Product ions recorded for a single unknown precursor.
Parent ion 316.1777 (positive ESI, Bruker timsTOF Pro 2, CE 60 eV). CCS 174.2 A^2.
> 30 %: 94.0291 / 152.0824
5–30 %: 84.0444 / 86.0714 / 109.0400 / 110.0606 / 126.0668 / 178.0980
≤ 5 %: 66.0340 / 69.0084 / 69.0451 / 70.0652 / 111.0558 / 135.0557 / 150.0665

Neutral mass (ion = [M+H]+): 316.1777 - 1.0073 = 315.1704 Da.
Of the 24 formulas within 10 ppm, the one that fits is C16H21N5O2 (+2.9 ppm, RDBE 9).
Can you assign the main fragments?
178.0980 C9H12N3O+, loss of C7H10N2O
152.0824 C7H10N3O+, loss of C9H12N2O
135.0557 C7H7N2O+, loss of C9H15N3O
111.0558 C5H7N2O+, loss of C11H15N3O
109.0400 C5H5N2O+, loss of C11H17N3O
94.0291 C5H4NO+, loss of C11H18N4O
84.0444 C4H6NO+, loss of C12H16N4O
70.0652 C4H8N+, loss of C12H14N4O2
66.0340 C4H4N+, loss of C12H18N4O2
These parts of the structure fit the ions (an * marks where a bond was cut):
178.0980 *N1CCN(C(=O)c2ccc[nH]2)CC1
152.0824 *N(*)c1nc(C)cc(OCC)n1
135.0557 *c1nc(C)cc(OCC)n1
111.0558 *C(=O)N1CCN(*)CC1
We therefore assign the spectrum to CCOc1cc(C)nc(N2CCN(C(=O)c3ccc[nH]3)CC2)n1, a compound of formula C16H21N5O2.
